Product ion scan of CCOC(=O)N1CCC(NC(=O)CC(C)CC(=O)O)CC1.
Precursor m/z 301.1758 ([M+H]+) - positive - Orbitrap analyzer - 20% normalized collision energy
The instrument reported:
1) 156.1013(100.0)
2) 128.0701(31.7)
3) 84.0803(18.4)
4) 173.1281(6.0)
5) 129.0541(3.9)
6) 112.1116(3.8)
7) 283.1653(3.7)
8) 255.1338(2.6)
9) 301.1751(2.5)
